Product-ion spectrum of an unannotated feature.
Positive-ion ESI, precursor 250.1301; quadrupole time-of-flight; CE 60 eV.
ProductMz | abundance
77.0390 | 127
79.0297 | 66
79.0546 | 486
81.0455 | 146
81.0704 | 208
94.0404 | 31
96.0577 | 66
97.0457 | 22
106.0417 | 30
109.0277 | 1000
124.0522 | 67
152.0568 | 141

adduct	[M+H]+
formula	C11H15N5O2
smiles	Cn1nnc2c(=O)n(CC3(O)CCCC3)cnc21
